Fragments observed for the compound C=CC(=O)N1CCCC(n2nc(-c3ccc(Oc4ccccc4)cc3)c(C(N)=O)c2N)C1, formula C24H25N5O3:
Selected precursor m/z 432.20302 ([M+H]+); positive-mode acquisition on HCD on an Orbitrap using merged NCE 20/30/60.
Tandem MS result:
55.01765 / 8 C3H3O+
56.04929 / 3 C3H6N+
84.04404 / 4 C4H6NO+
84.08040 / 100 C5H10N+
119.08502 / 2
138.09095 / 42 C8H12NO+
185.05837 / 3 C10H7N3O+
278.09256 / 6 C16H12N3O2+
415.17643 / 44 C24H23N4O3+
432.20309 / 6 C24H26N5O3+
